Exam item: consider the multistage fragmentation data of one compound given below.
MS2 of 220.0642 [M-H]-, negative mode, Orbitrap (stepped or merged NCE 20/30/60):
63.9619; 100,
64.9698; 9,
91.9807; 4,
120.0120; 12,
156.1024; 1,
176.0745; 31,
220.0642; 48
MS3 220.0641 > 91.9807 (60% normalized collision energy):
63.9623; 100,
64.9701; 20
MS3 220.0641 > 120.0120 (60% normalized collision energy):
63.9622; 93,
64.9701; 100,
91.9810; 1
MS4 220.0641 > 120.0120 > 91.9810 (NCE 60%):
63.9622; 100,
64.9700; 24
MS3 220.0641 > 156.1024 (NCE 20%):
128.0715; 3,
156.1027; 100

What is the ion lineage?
C8H14NO4S- -(C7H12O2)-> CH2NO2S-
C8H14NO4S- -(C5H8O2)-> C3H6NO2S- -(C2H4)-> CH2NO2S-
C8H14NO4S- -(O2S)-> C8H14NO2-
Formula	C8H15NO4S
Smiles	CC(C)C(C(=O)O)N1CCCS1(=O)=O
